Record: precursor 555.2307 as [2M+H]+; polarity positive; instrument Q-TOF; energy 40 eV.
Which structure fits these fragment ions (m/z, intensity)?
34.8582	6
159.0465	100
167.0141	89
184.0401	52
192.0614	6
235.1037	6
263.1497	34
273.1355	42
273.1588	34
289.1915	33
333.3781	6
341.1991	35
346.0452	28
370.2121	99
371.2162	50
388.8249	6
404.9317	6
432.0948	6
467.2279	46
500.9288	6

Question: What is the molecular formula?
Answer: C15H16FNO3
Question: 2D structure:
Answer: O=C(O)c1ccc(C(=O)NCC2(C3CC3)CC2)c(F)c1
